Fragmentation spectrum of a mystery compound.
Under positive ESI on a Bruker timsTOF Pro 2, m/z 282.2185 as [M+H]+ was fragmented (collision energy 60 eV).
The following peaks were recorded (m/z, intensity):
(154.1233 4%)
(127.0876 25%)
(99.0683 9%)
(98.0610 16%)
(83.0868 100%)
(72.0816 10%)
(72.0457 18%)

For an [M+H]+ ion, the uncharged species has mass 282.2185 - 1.0073 = 281.2112 Da.
At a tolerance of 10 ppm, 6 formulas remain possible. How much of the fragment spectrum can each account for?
C8H27N9S +0.7 ppm, 61%
C15H27N3O2 +3.2 ppm, 100%
C8H24FN9O +8.7 ppm, 76%
Annotation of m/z 154.1233 as C9H16NO+ requires C15H27N3O2; C8H24FN9O cannot supply it.
Formula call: C15H27N3O2 | +3.2 ppm | RDBE 4
Assign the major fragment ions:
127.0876 C6H11N2O+, loss of C9H17NO
98.0610 C5H8NO+, loss of C10H20N2O
83.0868 C6H11+, loss of C9H17N3O2
72.0816 C4H10N+, loss of C11H18N2O2
72.0457 C3H6NO+, loss of C12H22N2O
Fragment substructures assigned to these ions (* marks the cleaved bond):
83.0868 *C1CCC(C)C1
72.0816 *CCN(C)C
Correct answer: CC1CCC(C(=O)N2CN(CCN(C)C)C(=O)C2C)C1 with formula C15H27N3O2
